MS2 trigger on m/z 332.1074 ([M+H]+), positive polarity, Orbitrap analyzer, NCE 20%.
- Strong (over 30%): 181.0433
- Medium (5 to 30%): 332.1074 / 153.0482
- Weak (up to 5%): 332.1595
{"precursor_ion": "C16H18N3O3S+", "formula": "C16H17N3O3S", "rdbe": "10", "groups": "ester; amide; methoxy; thioether; benzene ring; pyrimidine", "smiles": "COC(=O)c1cccc(NC(=O)CSc2cc(C)nc(C)n2)c1"}
